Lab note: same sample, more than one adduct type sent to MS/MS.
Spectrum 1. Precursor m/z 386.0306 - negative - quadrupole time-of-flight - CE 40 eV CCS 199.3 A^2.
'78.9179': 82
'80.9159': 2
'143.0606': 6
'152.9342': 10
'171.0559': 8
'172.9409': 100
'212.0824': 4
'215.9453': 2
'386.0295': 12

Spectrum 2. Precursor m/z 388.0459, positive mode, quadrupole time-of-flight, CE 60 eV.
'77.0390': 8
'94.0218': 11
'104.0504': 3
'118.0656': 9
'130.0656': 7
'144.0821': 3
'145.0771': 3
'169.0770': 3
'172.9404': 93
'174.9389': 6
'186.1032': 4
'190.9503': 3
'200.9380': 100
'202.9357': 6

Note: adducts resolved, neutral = 387.0379 from 386.0306 as [M-H]-, 387.0386 from 388.0459 as [M+H]+.
1. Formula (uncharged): C18H15BrFN3O
2. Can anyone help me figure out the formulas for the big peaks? from the [M+H]+ precursor, 172.9404 C6H3BrF+, 94.0218 C6H3F+, 77.0390 C6H5+
3. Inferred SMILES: Cc1nn(-c2ccccc2)c(C)c1NC(=O)c1ccc(Br)c(F)c1
